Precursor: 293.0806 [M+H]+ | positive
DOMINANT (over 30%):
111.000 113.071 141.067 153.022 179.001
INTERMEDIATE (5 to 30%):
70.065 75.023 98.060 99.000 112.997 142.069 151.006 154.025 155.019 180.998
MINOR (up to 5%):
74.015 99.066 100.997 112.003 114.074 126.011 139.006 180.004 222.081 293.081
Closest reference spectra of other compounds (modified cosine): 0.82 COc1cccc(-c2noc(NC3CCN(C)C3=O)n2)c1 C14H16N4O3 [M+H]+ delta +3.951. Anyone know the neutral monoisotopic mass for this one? 292.0727. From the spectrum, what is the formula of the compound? C13H13ClN4O2. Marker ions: 70.065 = pyrrolinium (proline/pyrrolidine immonium). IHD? 9. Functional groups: lactam; benzene ring; aryl chloride. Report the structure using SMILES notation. CN1CCC(Nc2nc(-c3ccc(Cl)cc3)no2)C1=O. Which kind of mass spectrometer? Bruker timsTOF Pro 2. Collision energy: stepped 20/40/60 eV. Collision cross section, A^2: 165.7.
